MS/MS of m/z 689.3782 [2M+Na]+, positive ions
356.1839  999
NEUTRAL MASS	333.1940
FORMULA	C19H27NO4
INSTRUMENT	Bruker timsTOF Pro 2
COLLISION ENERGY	20 eV
CCS	252.3
